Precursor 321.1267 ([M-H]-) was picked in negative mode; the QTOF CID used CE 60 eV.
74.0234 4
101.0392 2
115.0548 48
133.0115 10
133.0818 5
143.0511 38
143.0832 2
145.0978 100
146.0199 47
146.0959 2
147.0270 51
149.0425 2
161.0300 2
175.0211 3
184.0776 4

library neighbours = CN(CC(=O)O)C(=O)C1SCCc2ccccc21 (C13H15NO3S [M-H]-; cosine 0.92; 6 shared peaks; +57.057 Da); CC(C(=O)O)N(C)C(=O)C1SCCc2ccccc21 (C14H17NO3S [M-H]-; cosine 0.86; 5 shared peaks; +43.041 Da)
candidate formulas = C16H22N2O3S (-3.5 ppm), C13H23ClF4O2 (+5.3 ppm), C12H23F4O3P (+5.8 ppm), C16H22ClF3O (+8.8 ppm); 48 CHNOPSFCl formulas within 10 ppm
formula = C16H22N2O3S
smiles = CN(C)CCN(CC(=O)O)C(=O)C1SCCc2ccccc21
